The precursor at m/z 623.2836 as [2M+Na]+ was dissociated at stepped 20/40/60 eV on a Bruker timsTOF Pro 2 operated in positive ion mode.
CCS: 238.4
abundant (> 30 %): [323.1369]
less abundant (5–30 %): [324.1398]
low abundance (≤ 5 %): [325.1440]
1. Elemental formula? C17H20N2O3
2. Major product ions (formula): 323.1369 C17H20N2NaO3+
